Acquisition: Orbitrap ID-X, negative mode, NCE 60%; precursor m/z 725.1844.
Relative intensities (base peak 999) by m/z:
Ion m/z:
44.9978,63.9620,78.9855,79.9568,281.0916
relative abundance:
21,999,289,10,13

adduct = [M+HCOO]-
neutral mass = 680.1862
formula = C34H36N2O9S2
groups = ester; methoxy; aniline nitrogen; sulfonamide; benzene ring
smiles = COC(=O)CN(c1ccc(CN(c2ccc(OCc3ccc(C)cc3)c(C(=O)OC)c2)S(=O)(=O)Cc2ccccc2)cc1)S(C)(=O)=O
name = PTP1B-IN-2
